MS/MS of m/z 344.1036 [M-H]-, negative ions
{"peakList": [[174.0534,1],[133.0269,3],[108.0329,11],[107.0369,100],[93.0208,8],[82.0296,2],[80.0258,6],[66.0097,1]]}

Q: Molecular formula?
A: C15H16ClN7O
Q: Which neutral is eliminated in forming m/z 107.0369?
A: C11H12ClN3O
Q: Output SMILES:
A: [nH]1cnnc1-n1nc(C(=O)NC(C)(C)c2cccc(Cl)c2)nc1C
Q: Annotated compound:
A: N-[2-(3-chlorophenyl)propan-2-yl]-5-methyl-1-(4H-1,2,4-triazol-3-yl)-1H-1,2,4-triazole-3-carboxamide
Q: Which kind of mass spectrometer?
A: Bruker timsTOF Pro 2
Q: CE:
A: 60 eV
Q: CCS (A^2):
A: 192.6
